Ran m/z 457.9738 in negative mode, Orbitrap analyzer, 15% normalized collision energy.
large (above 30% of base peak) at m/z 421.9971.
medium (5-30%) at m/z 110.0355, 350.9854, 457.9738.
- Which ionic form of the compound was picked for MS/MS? [M+Cl]-
- Anyone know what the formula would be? C17H12Cl3N5O2
- What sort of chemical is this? Benzene and substituted derivatives / Benzophenones
- What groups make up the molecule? amide, ketone, benzene ring, aryl chloride
- Can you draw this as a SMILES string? NC(=O)c1nnn(Cc2cc(Cl)c(C(=O)c3ccc(Cl)cc3)c(Cl)c2)c1N
- Identified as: Carboxyamidotriazole
